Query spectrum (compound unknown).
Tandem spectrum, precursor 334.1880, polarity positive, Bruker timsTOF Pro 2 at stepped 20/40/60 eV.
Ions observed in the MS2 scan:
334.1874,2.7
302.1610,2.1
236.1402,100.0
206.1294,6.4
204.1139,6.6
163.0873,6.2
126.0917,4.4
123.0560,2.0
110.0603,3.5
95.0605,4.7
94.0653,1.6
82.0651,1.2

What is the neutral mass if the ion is [M+H]+? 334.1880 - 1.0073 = 333.1807 Da.
Note: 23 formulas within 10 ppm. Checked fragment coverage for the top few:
C13H24FN5O4 -1.5 ppm, 100%
C16H23N5O3 +1.9 ppm, 100%
C10H24N9O2P +5.0 ppm, 100%
C14H22F3N5O +9.2 ppm, 95%
Rather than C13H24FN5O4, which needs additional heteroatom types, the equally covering C16H23N5O3 is selected (+1.9 ppm, RDBE 8).
Subformula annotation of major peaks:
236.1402 C12H18N3O2+, loss of C4H6N2O
206.1294 C11H16N3O+, loss of C5H8N2O2
204.1139 C11H14N3O+, loss of C5H10N2O2
163.0873 C9H11N2O+, loss of C7H13N3O2
126.0917 C7H12NO+, loss of C9H12N4O2
110.0603 C6H8NO+, loss of C10H16N4O2
95.0605 C5H7N2+, loss of C11H17N3O3
Fragmentation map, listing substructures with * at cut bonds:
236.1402 *CN1CCC(OC)(c2nc(C3CC3)no2)CC1
206.1294 *CN1CCC(*)(c2nc(C3CC3)no2)CC1
204.1139 *CN1CCC(*)(c2nc(C3CC3)no2)CC1
126.0917 *CN1CCC(*)(OC)CC1
These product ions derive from CCc1noc(CN2CCC(OC)(c3nc(C4CC4)no3)CC2)n1, molecular formula C16H23N5O3.
